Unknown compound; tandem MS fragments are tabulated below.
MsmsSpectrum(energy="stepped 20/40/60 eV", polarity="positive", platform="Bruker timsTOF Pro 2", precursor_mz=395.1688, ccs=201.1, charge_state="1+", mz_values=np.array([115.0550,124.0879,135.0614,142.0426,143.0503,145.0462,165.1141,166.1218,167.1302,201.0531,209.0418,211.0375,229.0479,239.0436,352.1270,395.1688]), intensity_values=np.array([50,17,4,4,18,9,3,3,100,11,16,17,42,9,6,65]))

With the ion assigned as [M+H]+, the free molecule has mass 395.1688 - 1.0073 = 394.1615.
formula_candidates=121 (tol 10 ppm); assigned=C19H21F3N4O2; error=-0.3 ppm; rdbe=10
Given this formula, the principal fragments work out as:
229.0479 C11H8F3O2+, loss of C8H14N4
211.0375 C11H6F3O+, loss of C8H16N4O
209.0418 C11H7F2O2+, loss of C8H15FN4
201.0531 C10H8F3O+, loss of C9H14N4O
145.0462 C7H7F2O+, loss of C12H15FN4O
Fragmentation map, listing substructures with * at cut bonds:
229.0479 *C(=O)C1CC1c1ccc(OC(F)(F)F)cc1
201.0531 *C1CC1c1ccc(OC(F)(F)F)cc1
The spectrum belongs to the C19H21F3N4O2 compound Cn1cc(N2CCN(C(=O)C3CC3c3ccc(OC(F)(F)F)cc3)CC2)cn1.
